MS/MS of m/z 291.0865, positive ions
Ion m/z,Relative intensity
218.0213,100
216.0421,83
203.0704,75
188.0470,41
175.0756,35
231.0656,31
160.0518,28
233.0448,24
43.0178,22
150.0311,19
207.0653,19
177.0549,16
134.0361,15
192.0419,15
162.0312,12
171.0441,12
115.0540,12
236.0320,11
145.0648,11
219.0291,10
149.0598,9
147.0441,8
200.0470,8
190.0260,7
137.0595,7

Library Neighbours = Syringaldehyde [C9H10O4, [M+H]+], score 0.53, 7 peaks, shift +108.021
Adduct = [M+H]+
Candidate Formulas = C15H14O6 (+0.6 ppm), C8H20ClN2O5P (-2.1 ppm), C14H9F3N4 (+4.5 ppm); 26 CHNOPSFCl formulas within 5 ppm
Formula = C15H14O6
Fragments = 218.0213 C11H6O5+; 216.0421 C12H8O4+; 203.0704 C12H11O3+
Rdbe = 9
Class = Naphthopyrans / Naphthopyranones
Groups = ketone, phenol, alcohol, methoxy, benzene ring
Smiles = COc1cc(O)cc2cc3c(c(O)c12)C(=O)CC(C)(O)O3
Name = O8-Demethylfonsecin B
Reported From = Aspergillus carbonarius, Aspergillus tubingensis, Aspergillus niger and others
Instrument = Orbitrap ID-X
Collision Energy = NCE 60
